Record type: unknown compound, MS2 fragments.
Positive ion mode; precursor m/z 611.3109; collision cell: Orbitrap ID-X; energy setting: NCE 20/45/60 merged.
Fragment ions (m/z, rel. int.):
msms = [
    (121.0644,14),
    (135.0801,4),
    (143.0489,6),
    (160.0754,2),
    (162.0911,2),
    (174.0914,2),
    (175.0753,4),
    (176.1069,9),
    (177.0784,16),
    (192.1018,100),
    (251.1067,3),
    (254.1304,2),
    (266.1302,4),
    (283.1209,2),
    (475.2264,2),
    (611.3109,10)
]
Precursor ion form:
[M+H]+
Formula:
C37H42N2O6
Assign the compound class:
Isoquinolines and derivatives / Benzylisoquinolines
Functional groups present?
phenol, methoxy, tertiary amine, benzene ring
Suggested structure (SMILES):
COc1ccc(CC2c3cc(Oc4cc(CC5c6cc(O)c(OC)cc6CCN5C)ccc4O)c(OC)cc3CCN2C)cc1
Best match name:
Isoliensinine
